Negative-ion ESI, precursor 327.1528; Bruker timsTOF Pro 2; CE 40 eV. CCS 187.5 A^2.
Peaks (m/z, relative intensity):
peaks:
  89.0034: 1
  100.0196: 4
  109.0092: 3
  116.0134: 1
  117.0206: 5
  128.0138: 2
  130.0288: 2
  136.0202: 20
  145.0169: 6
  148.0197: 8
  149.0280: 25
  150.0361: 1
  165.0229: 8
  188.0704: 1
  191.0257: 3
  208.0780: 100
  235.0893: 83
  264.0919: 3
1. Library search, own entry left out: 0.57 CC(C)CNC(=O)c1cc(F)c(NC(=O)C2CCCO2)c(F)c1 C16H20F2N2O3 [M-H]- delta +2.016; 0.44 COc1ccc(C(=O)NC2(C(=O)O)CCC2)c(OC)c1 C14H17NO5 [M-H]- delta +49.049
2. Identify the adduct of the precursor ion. [M-H]-
3. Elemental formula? C16H22F2N2O3
4. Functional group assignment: amide; benzene ring; aryl fluoride
5. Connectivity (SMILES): Fc1cc(C(=O)NCC(C)C)cc(F)c1NC(=O)COC(C)C
